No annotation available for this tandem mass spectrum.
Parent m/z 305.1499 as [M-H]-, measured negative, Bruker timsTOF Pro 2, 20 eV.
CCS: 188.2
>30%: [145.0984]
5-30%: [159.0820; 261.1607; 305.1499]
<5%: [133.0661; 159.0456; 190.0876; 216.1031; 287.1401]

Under [M-H]-, neutral M equals 305.1499 + 1.0073 = 306.1572 Da.
25 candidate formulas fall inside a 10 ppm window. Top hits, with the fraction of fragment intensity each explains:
C10H23N6O3P +0.8 ppm, 98%
C9H19FN8O3 +2.5 ppm, 100%
C16H22N2O4 -2.6 ppm, 100%
C9H22N8O2S -4.8 ppm, 95%
Parsimony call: C16H22N2O4 (-2.6 ppm, RDBE 7) beats C9H19FN8O3, which covers the fragments equally but needs more heteroatom kinds.
Working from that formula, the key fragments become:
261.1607 C15H21N2O2-, loss of carbon dioxide (CO2)
216.1031 C13H14NO2-, loss of C3H7NO2
190.0876 C11H12NO2-, loss of C5H9NO2
145.0984 C6H13N2O2-, loss of C10H8O2
Suggested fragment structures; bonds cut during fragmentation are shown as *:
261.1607 *CN(CCN(C)C)C(=O)C1CCOc2ccccc21
216.1031 *CCN(C*)C(=O)C1CCOc2ccccc21
145.0984 *N(CCN(C)C)CC(=O)O
With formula C16H22N2O4, the structure that explains the spectrum is c12ccccc1OCCC2C(=O)N(CCN(C)C)CC(=O)O.
Note: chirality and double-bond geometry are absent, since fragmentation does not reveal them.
